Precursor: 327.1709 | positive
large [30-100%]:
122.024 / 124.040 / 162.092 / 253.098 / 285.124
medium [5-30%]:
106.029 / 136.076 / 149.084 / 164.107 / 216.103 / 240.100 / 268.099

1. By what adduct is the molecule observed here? [M+H]+
2. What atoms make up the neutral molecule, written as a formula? C19H22N2O3
3. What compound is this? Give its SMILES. c1(C(=O)N2CCCc3cc(OC)ccc32)ccc(OC(C)C)nc1
4. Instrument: Bruker timsTOF Pro 2
5. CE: 40 eV
6. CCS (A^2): 182.8
